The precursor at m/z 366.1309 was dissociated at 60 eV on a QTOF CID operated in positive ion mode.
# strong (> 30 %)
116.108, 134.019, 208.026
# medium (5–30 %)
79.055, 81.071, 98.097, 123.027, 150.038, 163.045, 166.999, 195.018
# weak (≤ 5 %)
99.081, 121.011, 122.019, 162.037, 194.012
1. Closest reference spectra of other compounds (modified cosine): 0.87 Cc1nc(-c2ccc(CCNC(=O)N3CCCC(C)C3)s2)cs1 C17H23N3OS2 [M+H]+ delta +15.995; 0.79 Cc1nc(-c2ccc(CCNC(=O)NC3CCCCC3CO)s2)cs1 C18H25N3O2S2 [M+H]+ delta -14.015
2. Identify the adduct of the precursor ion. [M+H]+
3. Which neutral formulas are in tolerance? C19H18F3NO3 (-0.7 ppm), C11H22F3N3O5S (+1.1 ppm), C17H23N3O2S2 (+1.2 ppm), C11H20ClF4N5O2 (-1.5 ppm); 100 CHNOPSFCl formulas within 10 ppm
4. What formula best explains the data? C17H23N3O2S2
5. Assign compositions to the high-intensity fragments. 208.026 C10H10NS2+, 194.012 C9H8NS2+, 116.108 C6H14NO+, 99.081 C6H11O+, 98.097 C6H12N+, 81.071 C6H9+, 79.055 C6H7+
6. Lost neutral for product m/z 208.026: C7H14N2O2
7. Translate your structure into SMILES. Cc1nc(-c2ccc(CCNC(=O)N3CCC(CO)CC3)s2)cs1
8. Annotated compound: 4-(hydroxymethyl)-N-{2-[5-(2-methyl-1,3-thiazol-4-yl)thiophen-2-yl]ethyl}piperidine-1-carboxamide
